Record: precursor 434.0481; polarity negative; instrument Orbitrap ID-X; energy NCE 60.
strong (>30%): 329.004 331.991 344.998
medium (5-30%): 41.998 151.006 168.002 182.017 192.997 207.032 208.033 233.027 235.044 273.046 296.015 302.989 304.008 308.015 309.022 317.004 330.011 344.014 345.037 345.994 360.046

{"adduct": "[M+HCOO]-", "candidate_formulas": "C19H14Cl2FN3O (+0.3 ppm), C16H10F2N5O3P (+2.5 ppm), C17H12F5NO2S (-2.6 ppm), C17H9F6NO3 (+3.2 ppm), C10H20N3O7PS2 (+4.8 ppm); 99 CHNOPSFCl formulas within 5 ppm", "formula": "C19H14Cl2FN3O", "diagnostic_ions": "41.998 = cyanate", "smiles": "CC1Cc2c([nH]c3cc(Cl)c(F)cc23)C2(N1)C(=O)Nc1ccc(Cl)cc12", "name": "Cipargamin"}
